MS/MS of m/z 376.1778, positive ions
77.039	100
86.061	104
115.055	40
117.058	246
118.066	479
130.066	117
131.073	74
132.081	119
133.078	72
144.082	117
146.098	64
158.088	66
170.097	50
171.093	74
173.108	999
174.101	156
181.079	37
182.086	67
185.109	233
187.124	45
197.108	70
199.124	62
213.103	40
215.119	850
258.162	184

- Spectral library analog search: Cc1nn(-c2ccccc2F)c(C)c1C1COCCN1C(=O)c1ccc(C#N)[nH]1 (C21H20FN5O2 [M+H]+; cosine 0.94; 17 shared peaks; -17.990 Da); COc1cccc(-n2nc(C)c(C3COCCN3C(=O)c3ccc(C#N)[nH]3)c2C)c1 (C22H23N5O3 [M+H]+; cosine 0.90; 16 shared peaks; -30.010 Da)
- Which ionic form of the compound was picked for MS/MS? [M+H]+
- Formula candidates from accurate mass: C21H21N5O2 (+2.7 ppm), C13H25N7O4S (+4.4 ppm), C18H22F5N3 (-7.6 ppm), C21H26FNO2S (+9.8 ppm); 72 CHNOPSFCl formulas within 10 ppm
- What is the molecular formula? C21H21N5O2
- What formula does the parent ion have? C21H22N5O2+
- Product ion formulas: 258.162 C15H20N3O+, 215.119 C13H15N2O+, 185.109 C12H13N2+, 173.108 C11H13N2+, 86.061 C4H8NO+
- In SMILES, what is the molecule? [nH]1c(C#N)ccc1C(=O)N1CCOCC1c1c(C)nn(-c2ccccc2)c1C
- MS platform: Bruker timsTOF Pro 2
- Collision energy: 60 eV
- Collision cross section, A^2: 196.7
